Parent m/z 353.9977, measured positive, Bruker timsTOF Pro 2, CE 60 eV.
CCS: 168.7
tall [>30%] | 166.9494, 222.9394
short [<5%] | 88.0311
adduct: [M+H]+
neutral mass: 352.9899
precursor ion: C14H13BrNO5+
fragments: 222.9394 C9H4BrO2+; 166.9494 C7H4Br+; 88.0311 C7H4+
formula: C14H12BrNO5
rdbe: 9
smiles: O=C(O)C1COCCN1C(=O)c1cc2cccc(Br)c2o1
